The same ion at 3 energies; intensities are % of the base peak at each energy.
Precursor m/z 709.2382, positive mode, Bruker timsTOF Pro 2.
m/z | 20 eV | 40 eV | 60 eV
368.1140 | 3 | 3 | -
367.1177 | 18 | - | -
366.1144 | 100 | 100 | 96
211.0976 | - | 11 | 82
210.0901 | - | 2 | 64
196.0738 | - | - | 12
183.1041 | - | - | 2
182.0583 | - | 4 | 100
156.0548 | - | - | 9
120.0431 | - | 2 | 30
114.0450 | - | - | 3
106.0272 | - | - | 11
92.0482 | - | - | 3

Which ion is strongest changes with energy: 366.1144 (C19H21NNaO3S+) at the low end, 182.0583 (C10H9NNaO+) at the high end.
Adduct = [2M+Na]+
Fragments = 366.1144 C19H21NNaO3S+, 210.0901 C12H13NNaO+, 196.0738 C11H11NNaO+, 182.0583 C10H9NNaO+, 120.0431 C5H7NNaO+
Formula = C19H21NO3S
Smiles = COc1cccc(S(=O)CC(=O)NC(c2ccccc2)C2CC2)c1
